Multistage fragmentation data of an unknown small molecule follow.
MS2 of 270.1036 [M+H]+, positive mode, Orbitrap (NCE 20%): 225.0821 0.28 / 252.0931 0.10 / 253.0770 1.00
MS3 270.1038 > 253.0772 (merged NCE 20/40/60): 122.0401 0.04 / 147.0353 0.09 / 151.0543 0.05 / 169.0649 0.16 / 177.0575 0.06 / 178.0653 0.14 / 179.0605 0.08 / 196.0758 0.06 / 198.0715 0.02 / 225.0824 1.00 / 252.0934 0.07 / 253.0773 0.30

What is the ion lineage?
C15H13FN3O+ -(H3N)-> C15H10FN2O+
Formula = C15H12FN3O
Smiles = NC1N=C(c2ccccc2)c2cccc(F)c2NC1=O
